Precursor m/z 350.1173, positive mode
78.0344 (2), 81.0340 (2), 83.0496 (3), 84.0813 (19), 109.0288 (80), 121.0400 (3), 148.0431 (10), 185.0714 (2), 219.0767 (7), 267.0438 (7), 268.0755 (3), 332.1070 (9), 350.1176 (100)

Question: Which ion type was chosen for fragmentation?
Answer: [M+H]+
Question: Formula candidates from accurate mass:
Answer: C16H25ClFNS2 (-0.2 ppm), C8H21ClFN7O3S (+0.3 ppm), C16H19N3O4S (+1.1 ppm), C14H18F3N3O2S (+8.1 ppm); 85 CHNOPSFCl formulas within 10 ppm
Question: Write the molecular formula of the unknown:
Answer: C16H19N3O4S
Question: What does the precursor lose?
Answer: H2O (water) to 332.1070
Question: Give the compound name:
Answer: 3-methyl-N-[5-(piperidine-1-sulfonyl)pyridin-2-yl]furan-2-carboxamide
Question: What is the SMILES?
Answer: Cc1ccoc1C(=O)Nc1ccc(S(=O)(=O)N2CCCCC2)cn1
Question: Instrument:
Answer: Bruker timsTOF Pro 2
Question: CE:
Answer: stepped 20/40/60 eV
Question: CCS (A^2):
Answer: 185.8
